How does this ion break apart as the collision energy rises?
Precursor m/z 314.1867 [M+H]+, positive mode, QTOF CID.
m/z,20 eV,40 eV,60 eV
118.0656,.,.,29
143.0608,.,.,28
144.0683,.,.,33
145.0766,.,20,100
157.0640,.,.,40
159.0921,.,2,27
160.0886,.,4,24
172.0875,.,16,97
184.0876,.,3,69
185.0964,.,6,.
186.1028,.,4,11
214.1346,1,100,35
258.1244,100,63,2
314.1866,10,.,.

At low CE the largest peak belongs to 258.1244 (C14H16N3O2+); by high CE, 145.0766 (C9H9N2+) is largest.
1. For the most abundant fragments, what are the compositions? 258.1244 C14H16N3O2+, 214.1346 C13H16N3+, 186.1028 C11H12N3+, 184.0876 C11H10N3+, 172.0875 C10H10N3+, 160.0886 C9H10N3+, 145.0766 C9H9N2+, 144.0683 C9H8N2+
2. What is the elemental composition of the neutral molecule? C18H23N3O2
3. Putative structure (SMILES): Cc1ccc2ncnc(N3CCCC3C(=O)OC(C)(C)C)c2c1
